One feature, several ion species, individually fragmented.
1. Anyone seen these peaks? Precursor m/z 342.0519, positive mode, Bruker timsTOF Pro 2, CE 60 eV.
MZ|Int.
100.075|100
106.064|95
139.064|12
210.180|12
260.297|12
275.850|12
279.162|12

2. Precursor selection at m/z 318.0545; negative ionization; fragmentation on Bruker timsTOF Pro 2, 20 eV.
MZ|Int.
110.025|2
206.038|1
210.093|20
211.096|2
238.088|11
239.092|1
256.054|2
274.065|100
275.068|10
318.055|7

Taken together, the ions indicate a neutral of 319.0627 from 342.0519 as [M+Na]+, 319.0618 from 318.0545 as [M-H]-.
{"formula": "C16H14ClNO4", "fragments": "from the [M-H]- precursor, 274.065 C15H13ClNO2-; 238.088 C15H12NO2-; 210.093 C14H12NO-", "smiles": "O=C(O)c1coc(C(=O)NCC2(c3ccccc3Cl)CC2)c1"}
